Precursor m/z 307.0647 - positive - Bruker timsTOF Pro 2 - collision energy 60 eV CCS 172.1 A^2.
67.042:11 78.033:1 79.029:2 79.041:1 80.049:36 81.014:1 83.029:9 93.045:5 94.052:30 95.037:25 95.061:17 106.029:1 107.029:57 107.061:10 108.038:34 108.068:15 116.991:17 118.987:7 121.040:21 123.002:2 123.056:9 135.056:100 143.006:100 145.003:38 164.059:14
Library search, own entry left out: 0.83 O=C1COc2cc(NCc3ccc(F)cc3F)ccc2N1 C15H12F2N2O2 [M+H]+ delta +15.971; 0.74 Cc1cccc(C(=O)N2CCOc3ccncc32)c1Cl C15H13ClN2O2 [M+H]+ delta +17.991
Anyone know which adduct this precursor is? [M+H]+
Molecular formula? C15H12ClFN2O2
Identify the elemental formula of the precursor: C15H13ClFN2O2+
What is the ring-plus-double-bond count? 10
Deduced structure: O=C1COc2cc(NCc3ccc(F)c(Cl)c3)ccc2N1
